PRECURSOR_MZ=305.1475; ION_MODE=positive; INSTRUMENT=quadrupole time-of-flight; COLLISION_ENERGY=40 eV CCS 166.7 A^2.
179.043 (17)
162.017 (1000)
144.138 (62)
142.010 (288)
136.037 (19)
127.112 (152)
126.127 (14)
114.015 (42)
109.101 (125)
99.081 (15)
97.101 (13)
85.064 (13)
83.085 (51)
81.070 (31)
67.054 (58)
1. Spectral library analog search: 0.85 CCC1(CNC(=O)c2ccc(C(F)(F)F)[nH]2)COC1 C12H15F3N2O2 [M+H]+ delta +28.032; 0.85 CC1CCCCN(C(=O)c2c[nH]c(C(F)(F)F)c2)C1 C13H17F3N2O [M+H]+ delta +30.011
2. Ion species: [M+H]+
3. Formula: C14H19F3N2O2
4. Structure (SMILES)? CCC1(CNC(=O)c2ccc(C(F)(F)F)[nH]2)CCOCC1
